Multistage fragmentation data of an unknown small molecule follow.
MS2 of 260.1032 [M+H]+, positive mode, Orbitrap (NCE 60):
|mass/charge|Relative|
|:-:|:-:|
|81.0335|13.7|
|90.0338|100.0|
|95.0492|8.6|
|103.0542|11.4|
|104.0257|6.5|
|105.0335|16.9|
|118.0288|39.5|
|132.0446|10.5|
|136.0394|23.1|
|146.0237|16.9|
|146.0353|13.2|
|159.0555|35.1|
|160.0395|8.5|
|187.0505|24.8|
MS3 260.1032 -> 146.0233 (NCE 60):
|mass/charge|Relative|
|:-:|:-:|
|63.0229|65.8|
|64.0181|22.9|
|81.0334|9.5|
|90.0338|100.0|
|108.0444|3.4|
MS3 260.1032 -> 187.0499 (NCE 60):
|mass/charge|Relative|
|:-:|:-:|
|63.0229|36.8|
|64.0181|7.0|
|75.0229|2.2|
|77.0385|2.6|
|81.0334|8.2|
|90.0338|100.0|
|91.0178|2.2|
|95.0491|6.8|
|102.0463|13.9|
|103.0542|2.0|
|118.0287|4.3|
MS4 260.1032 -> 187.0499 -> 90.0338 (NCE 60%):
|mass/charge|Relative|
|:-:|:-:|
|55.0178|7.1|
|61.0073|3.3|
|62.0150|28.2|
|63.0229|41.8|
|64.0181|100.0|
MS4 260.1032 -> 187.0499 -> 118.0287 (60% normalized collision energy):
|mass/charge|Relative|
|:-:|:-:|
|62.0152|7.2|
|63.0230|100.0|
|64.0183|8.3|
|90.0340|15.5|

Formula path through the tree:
C13H14N3O3+ -(C3H7NO)-> C10H7N2O2+ -(C4H3NO2)-> C6H4N+
C13H14N3O3+ -(C3H7NO)-> C10H7N2O2+ -(C3H3NO)-> C7H4NO+
1. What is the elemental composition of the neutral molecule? C13H13N3O3
2. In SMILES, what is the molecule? Cc1nnc(-c2cccc(C(=O)N3CC(O)C3)c2)o1
